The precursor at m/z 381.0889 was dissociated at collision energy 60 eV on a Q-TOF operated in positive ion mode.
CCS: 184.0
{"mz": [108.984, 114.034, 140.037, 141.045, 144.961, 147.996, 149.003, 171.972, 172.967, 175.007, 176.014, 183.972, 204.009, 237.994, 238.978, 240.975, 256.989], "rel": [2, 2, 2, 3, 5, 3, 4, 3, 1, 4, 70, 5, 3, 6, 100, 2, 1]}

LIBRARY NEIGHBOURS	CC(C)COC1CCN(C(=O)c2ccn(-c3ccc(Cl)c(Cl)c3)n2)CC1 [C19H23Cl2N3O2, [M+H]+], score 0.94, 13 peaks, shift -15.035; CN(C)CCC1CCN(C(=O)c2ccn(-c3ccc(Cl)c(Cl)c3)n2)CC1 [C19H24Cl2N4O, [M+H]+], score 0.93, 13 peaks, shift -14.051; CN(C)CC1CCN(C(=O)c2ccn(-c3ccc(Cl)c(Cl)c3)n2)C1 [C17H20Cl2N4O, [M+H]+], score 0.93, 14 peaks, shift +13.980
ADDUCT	[M+H]+
FORMULA	C17H18Cl2N4O2
SMILES	CCN1CCCN(C(=O)c2ccn(-c3ccc(Cl)cc3Cl)n2)CC1=O
